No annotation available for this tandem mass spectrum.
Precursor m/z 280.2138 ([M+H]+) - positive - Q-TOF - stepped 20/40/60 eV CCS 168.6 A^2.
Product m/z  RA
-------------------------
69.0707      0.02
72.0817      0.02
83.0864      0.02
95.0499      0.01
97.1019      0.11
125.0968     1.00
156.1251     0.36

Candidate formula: C14H25N5O
Proposed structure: CC(C)N(CCc1nn[nH]n1)C(=O)C1C(C)(C)C1(C)C
